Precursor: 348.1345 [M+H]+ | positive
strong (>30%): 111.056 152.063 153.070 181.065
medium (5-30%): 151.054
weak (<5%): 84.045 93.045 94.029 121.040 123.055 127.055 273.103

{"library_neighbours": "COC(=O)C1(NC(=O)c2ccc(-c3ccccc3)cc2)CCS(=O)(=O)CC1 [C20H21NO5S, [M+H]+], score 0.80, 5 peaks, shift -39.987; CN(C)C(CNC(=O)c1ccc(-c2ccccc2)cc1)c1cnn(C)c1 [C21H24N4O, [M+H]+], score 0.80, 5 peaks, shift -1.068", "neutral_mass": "347.1270", "formula": "C20H17N3O3", "rdbe": "14", "smiles": "O=C(CNC(=O)c1ccc(-c2ccccc2)cc1)Nc1cnccc1O", "name": "2-({[1,1'-biphenyl]-4-yl}formamido)-N-(4-hydroxypyridin-3-yl)acetamide", "instrument": "Bruker timsTOF Pro 2", "collision_energy": "60 eV", "ccs": "193.1"}
